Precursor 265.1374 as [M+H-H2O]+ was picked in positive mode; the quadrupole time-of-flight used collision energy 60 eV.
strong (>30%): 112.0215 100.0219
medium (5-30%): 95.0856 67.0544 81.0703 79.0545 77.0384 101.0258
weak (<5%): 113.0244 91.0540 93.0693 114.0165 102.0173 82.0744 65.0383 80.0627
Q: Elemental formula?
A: C14H22N2O2S
Q: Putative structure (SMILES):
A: CN(CCc1nccs1)C(=O)CC1CCCCC1O
